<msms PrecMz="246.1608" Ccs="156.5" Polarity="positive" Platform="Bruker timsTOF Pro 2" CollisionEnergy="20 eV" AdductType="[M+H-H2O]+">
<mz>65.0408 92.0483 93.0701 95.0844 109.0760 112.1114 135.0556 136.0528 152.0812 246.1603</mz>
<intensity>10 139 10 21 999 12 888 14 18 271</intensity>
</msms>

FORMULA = C14H21N3O2
GROUPS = alcohol, urea, pyridine
SMILES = O=C(NCc1ccccn1)NCC1(O)CCCCC1
